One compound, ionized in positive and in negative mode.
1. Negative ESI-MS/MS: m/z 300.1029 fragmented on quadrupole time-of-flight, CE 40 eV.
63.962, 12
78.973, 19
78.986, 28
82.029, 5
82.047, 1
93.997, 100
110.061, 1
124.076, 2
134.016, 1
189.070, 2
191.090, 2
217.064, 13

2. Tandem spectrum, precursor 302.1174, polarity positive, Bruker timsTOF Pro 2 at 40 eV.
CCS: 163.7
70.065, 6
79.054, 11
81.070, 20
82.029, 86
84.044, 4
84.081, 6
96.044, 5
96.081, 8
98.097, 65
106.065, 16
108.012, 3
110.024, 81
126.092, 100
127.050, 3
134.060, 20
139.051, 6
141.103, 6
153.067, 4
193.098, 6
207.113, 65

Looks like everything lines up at 301.1102 from 300.1029 as [M-H]-; 301.1101 from 302.1174 as [M+H]+ neutral.
Which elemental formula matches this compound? C12H19N3O4S
Product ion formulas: from the [M-H]- precursor, 217.064 C8H13N2O3S-, 93.997 CH4NO2S-, 78.986 CH3O2S-, 78.973 HNO2S-, 63.962 O2S-
Compound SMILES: Cc1cc(C(=O)N2CCCCC2CNS(C)(=O)=O)on1
